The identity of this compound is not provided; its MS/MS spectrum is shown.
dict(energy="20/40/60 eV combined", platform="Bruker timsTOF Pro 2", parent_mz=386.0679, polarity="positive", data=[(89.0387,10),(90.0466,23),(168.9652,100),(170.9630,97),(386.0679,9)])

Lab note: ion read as [M+H]+, so M = 386.0679 - 1.0073 = 385.0606 Da.
The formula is C16H18BrF2N3O (+1.3 ppm, RDBE 8).
Candidate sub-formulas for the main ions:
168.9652 C7H6Br+, loss of C9H13F2N3O
89.0387 C7H5+, loss of C9H14BrF2N3O
For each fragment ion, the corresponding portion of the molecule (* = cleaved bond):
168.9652 *Cc1ccccc1Br
89.0387 *Cc1ccccc1*
The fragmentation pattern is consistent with CCCN(Cc1ccccc1Br)C(=O)Cn1ccc(C(F)F)n1, formula C16H18BrF2N3O.
